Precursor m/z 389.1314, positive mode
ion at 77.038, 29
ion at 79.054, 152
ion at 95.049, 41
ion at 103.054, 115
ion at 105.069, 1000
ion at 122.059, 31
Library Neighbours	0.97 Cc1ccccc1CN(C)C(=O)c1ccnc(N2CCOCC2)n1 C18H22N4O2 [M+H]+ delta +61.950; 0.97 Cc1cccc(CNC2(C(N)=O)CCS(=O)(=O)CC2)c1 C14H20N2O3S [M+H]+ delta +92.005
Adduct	[M+H]+
Formula	C23H20N2O2S
Fragments	105.069 C8H9+; 103.054 C8H7+; 79.054 C6H7+
Smiles	Oc1ccc(-c2csc(=Nc3ccccc3)n2CCc2ccccc2)c(O)c1
Instrument	Orbitrap ID-X
Collision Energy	NCE 60
